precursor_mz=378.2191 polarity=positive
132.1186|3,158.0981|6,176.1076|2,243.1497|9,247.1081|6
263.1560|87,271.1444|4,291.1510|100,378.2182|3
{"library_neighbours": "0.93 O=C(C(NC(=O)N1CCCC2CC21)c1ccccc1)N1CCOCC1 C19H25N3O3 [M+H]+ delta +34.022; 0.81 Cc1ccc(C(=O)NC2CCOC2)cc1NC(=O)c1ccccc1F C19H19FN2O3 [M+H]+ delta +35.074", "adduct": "[M+H]+", "candidate_formulas": "C20H28FN3O3 (+0.9 ppm), C15H31F4N3OS (-1.5 ppm), C15H28F5N3O2 (+4.4 ppm), C12H29F2N5O6 (+8.6 ppm), C16H32FN5S2 (+9.3 ppm); 44 CHNOPSFCl formulas within 10 ppm", "formula": "C20H28FN3O3", "smiles": "CC1(F)CCCCN(C(=O)NC(C(=O)N2CCOCC2)c2ccccc2)C1", "instrument": "Bruker timsTOF Pro 2", "collision_energy": "20 eV", "ccs": "189.4"}
